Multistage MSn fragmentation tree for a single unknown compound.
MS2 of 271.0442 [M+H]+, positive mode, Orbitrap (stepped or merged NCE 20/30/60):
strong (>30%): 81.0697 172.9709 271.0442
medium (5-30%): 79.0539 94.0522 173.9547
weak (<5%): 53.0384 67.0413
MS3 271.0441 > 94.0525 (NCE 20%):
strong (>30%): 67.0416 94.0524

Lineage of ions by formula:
C11H16BrN2O+ -(C6H10BrO)-> C5H6N2+
{"formula": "C11H15BrN2O", "smiles": "OC1CCC(Nc2ccc(Br)cn2)CC1", "name": "(1r,4r)-4-((5-bromopyridin-2-yl)amino)cyclohexanol"}
